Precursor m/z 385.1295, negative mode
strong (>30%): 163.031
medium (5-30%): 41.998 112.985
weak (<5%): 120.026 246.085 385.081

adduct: [M-H]-
formula: C17H18F4N4O2
fragments: 163.031 C8H4FN2O-, 41.998 CNO-
diagnostic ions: 41.998 = cyanate
smiles: O=C(NCC(F)(F)F)C1CCN(Cc2noc(-c3ccc(F)cc3)n2)CC1
instrument: Orbitrap ID-X
collision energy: NCE 20/30/60 merged
